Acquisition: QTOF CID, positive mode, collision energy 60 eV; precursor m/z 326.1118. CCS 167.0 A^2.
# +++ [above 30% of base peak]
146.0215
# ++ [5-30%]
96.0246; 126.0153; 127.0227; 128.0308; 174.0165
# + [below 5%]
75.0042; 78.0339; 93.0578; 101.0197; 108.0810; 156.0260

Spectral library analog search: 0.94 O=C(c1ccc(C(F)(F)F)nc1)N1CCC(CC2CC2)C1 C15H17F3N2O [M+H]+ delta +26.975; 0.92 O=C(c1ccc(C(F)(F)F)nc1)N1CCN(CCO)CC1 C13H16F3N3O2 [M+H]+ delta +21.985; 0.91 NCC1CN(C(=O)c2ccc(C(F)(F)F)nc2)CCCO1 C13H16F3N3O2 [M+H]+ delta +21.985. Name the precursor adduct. [M+H]+. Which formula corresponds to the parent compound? C15H14F3N3O2. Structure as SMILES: o1nc(C)cc1C1CCCN1C(=O)c1ccc(C(F)(F)F)nc1.
